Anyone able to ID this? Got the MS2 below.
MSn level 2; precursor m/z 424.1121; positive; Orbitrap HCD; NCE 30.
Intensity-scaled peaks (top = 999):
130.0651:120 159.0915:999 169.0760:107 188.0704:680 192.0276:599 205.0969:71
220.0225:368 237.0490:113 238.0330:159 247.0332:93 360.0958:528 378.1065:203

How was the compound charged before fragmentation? [M+H]+. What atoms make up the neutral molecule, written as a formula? C22H18FN3O3S. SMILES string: O=C(Cc1csc(-c2ccc(F)cc2)n1)NC(Cc1c[nH]c2ccccc12)C(=O)O.
